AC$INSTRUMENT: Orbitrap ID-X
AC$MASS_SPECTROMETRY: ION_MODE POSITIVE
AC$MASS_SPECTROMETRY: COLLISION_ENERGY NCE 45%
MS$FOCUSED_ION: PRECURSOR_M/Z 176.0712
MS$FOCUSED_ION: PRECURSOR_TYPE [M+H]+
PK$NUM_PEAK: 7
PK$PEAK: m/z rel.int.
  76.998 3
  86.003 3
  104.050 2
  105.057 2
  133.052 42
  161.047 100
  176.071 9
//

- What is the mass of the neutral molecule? 175.0633
- Possible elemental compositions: C7H10FNO3 (-3.1 ppm), C10H9NO2 (+3.4 ppm)
- What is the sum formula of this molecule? C10H9NO2
- Assigned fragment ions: 161.047 C9H7NO2+, 133.052 C8H7NO+
- So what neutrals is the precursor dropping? CH3 (a methyl radical) to 161.047
- State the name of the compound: 4-methoxy-2h-isoquinolin-1-one
- Elucidated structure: COc1c[nH]c(=O)c2ccccc12
